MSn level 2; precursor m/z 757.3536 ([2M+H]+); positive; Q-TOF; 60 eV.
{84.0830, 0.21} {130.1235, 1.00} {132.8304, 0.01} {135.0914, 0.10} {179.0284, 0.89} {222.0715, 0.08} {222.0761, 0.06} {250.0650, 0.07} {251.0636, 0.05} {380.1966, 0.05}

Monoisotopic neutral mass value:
378.1726
Molecular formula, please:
C18H26N4O3S
Assign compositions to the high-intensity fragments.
179.0284 C8H7N2OS+; 135.0914 C8H11N2+; 130.1235 C7H16NO+
Structure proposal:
CCOC1CCN(C(=O)C(C)NC(=O)c2cc3c(C)nn(C)c3s2)CC1
